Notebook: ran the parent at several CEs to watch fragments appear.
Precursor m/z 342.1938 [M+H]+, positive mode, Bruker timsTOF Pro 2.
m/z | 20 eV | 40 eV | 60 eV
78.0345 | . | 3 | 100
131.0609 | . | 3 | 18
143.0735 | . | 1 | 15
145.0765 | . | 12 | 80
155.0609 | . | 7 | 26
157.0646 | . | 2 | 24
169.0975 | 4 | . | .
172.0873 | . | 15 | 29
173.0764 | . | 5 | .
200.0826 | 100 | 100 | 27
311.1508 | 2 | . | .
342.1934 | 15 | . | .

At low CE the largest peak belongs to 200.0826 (C11H10N3O+); by high CE, 78.0345 (C5H4N+) is largest.
Assigned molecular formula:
C18H23N5O2
Can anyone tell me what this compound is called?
1-[5-ethyl-1-(pyridin-2-yl)-1H-pyrazole-4-carbonyl]-N-methylpiperidine-3-carboxamide
Assigned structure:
CCc1c(C(=O)N2CCCC(C(=O)NC)C2)cnn1-c1ccccn1
